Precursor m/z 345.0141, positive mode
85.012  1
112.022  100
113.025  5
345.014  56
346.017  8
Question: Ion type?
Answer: [M+H]+
Question: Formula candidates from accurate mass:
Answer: C8H8ClF3N6O2S (-0.5 ppm), C21H9ClOS (+1.6 ppm), C8H15Cl2FO9 (-2.6 ppm), C13H13ClN2O3S2 (+3.5 ppm), C8H11ClFN4O6P (-6.0 ppm); 144 CHNOPSFCl formulas within 10 ppm
Question: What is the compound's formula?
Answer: C13H13ClN2O3S2
Question: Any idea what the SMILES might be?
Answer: Cc1cnc(CNS(=O)(=O)c2cc(Cl)cc3c2OCC3)s1
Question: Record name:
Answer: 5-chloro-N-[(5-methyl-1,3-thiazol-2-yl)methyl]-2,3-dihydro-1-benzofuran-7-sulfonamide
Question: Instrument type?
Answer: Bruker timsTOF Pro 2
Question: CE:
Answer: 20 eV
Question: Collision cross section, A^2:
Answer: 176.9
